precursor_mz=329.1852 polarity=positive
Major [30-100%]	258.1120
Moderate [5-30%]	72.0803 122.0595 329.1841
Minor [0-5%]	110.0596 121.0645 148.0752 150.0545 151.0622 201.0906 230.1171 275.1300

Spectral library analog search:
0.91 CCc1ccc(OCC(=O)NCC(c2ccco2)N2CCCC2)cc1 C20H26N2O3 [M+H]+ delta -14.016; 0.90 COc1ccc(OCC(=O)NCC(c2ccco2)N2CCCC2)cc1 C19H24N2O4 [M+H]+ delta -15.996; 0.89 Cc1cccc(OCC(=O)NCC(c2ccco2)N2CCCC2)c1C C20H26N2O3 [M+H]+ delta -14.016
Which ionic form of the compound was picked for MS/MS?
[M+H]+
Formula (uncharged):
C19H24N2O3
For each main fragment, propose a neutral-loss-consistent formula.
258.1120 C15H16NO3+; 122.0595 C7H8NO+; 121.0645 C8H9O+; 110.0596 C6H8NO+; 72.0803 C4H10N+
Which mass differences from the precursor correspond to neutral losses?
C4H9N (pyrrolidine) to 258.1120
Moieties:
amide; tertiary amine; benzene ring; pyrrolidine; furan
Structure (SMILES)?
Cc1ccc(OCC(=O)NCC(c2ccco2)N2CCCC2)cc1
MS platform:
Orbitrap ID-X
CE:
20% (normalized)
